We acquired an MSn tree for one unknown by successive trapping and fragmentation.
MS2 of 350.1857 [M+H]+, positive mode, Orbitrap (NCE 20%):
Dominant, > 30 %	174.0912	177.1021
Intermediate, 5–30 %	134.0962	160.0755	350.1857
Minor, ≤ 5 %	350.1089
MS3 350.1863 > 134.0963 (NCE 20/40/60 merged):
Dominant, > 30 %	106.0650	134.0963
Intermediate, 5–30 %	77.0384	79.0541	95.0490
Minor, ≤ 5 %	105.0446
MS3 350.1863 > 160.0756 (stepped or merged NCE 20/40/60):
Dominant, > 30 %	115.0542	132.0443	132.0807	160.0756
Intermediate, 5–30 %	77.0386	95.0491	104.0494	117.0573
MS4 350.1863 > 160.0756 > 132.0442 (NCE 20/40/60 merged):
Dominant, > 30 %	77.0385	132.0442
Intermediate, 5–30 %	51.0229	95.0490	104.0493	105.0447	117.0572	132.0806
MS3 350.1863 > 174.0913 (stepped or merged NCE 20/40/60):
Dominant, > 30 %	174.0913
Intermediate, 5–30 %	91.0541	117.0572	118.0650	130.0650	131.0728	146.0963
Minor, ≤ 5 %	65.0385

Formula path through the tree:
C21H24N3O2+ -(C12H12N2O2)-> C9H12N+
C21H24N3O2+ -(C11H14N2O)-> C10H10NO+ -(C2H4)-> C8H6NO+
C21H24N3O2+ -(C10H12N2O)-> C11H12NO+
FORMULA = C21H23N3O2
SMILES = Cc1ccc(N2CC(NC(=O)N3CCCc4ccccc43)CC2=O)cc1
